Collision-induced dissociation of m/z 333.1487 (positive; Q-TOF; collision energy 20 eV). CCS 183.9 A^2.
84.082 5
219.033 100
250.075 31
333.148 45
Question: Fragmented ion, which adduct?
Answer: [M+H]+
Question: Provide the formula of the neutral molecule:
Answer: C17H21ClN4O
Question: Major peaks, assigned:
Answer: 250.075 C12H13ClN3O+; 219.033 C11H8ClN2O+; 84.082 C5H10N+
Question: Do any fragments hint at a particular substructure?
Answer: 84.082 = tetrahydropyridinium (piperidine type)
Question: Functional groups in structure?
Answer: amide; secondary amine; benzene ring; piperidine; pyrazole; aryl chloride
Question: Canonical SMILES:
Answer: c1ccc(Cl)c(-n2ncc(C(=O)N(C)C3CCNCC3)c2C)c1
